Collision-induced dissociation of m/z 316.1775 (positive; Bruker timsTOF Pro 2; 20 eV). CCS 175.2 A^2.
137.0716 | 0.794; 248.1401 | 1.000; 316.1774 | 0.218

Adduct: [M+H]+
Formula: C16H21N5O2
Fragments: 248.1401 C13H18N3O2+, 137.0716 C7H9N2O+
Smiles: O=C(CCCn1cccn1)N1CCCC1c1noc(C2CC2)n1
